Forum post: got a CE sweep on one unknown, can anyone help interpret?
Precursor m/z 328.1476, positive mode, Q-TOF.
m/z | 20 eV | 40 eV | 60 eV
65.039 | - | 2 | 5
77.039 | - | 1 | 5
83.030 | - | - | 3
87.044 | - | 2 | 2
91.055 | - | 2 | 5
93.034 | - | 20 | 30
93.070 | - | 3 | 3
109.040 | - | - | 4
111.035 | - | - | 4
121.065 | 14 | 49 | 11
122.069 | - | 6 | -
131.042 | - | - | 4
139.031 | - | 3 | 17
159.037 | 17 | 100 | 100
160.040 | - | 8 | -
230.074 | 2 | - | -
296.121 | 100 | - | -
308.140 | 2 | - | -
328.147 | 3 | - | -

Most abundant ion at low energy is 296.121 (C14H16F2N3O2+); at high energy it is 159.037 (C6H5F2N2O+).
1. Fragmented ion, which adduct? [M+H]+
2. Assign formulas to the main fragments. 296.121 C14H16F2N3O2+; 159.037 C6H5F2N2O+; 139.031 C6H4FN2O+; 121.065 C8H9O+; 93.034 C6H5O+
3. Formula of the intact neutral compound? C15H19F2N3O3
4. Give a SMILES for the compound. C(=O)(OC)C1C2CCC(C2)C1NC(=O)c1cnn(C)c1C(F)F
